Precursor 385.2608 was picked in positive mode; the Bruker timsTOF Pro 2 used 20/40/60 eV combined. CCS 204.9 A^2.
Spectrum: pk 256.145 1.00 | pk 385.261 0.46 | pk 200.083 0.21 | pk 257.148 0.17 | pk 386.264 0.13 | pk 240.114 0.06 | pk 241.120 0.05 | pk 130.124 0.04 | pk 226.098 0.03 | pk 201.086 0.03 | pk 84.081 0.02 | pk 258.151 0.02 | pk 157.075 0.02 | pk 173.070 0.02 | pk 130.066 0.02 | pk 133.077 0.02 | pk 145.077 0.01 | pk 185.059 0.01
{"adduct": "[M+H]+", "formula": "C22H32N4O2", "smiles": "CCOC1CCN(C(=O)Nc2cc(C(C)(C)C)nn2-c2ccccc2C)CC1"}
